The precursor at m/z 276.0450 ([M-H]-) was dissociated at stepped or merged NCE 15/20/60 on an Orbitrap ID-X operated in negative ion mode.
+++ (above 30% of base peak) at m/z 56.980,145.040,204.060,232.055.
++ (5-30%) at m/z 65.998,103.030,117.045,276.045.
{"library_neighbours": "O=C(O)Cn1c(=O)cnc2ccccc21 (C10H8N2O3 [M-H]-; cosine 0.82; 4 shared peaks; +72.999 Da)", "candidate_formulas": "C6H10F3N3O6 (+0.4 ppm), C12H11N3O3S (+0.6 ppm), C7H14F2NO6P (-1.5 ppm), C8H14ClF2NO5 (-2.1 ppm), C9H15ClF3NOS (+2.8 ppm); 22 CHNOPSFCl formulas within 5 ppm", "formula": "C12H11N3O3S", "smiles": "O=C(O)c1csc(CCNC(=O)c2ccccn2)n1"}
